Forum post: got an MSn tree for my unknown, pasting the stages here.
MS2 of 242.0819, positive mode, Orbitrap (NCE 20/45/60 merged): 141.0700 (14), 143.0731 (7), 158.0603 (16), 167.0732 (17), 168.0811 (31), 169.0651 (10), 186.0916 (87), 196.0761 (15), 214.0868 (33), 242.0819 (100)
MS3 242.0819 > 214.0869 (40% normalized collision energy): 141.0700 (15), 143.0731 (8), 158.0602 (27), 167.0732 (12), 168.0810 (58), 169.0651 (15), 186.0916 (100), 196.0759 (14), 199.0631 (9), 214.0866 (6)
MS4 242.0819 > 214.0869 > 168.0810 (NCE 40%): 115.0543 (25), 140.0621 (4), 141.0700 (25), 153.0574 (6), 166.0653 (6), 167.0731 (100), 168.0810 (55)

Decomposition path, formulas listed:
C14H12NO3+ -(CO)-> C13H12NO2+ -(CH2O2)-> C12H10N+
1. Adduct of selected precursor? [M+H]+
2. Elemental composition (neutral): C14H11NO3
3. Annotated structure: CC1(C)C(=O)NC2=C1C(=O)C(=O)c1ccccc12
